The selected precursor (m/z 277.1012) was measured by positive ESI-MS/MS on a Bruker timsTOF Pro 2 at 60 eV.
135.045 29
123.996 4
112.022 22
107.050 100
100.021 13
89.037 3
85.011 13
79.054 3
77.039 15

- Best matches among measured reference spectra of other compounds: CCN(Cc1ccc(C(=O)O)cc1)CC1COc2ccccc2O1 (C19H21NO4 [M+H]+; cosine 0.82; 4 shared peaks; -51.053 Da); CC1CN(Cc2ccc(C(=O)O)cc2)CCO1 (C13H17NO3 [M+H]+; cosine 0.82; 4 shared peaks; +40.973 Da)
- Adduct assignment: [M+H]+
- Theoretical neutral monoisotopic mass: 276.0932
- Suggest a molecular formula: C14H16N2O2S
- Assign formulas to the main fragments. 135.045 C8H7O2+; 112.022 C5H6NS+; 107.050 C7H7O+; 100.021 C4H6NS+; 77.039 C6H5+
- m/z 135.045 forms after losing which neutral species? C6H10N2S
- What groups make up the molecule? carboxylic acid; tertiary amine; benzene ring; thiazole
- Output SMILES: Cc1ncsc1CN(C)Cc1ccc(C(=O)O)cc1
